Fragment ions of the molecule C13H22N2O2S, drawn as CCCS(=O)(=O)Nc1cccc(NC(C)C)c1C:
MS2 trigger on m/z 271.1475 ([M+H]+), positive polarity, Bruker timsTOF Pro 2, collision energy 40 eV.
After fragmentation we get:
77.0393 48
81.0580 26
93.0576 26
94.0655 266
104.0500 58
105.0576 68
106.0654 83
108.0690 24
121.0764 999
122.0839 543
149.1081 27
Ion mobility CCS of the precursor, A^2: 165.6
